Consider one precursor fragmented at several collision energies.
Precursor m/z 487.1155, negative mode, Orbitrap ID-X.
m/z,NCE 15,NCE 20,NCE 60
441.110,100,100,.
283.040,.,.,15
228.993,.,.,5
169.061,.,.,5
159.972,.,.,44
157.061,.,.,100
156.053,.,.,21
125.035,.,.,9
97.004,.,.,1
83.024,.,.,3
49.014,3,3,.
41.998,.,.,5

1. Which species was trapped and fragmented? [M+HCOO]-
2. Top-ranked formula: C19H24Cl2N4O4
3. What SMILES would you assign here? C1(N2CC(=O)N(CCOC)C2=O)CCN(CC(=O)Nc2ccc(Cl)c(Cl)c2)CC1
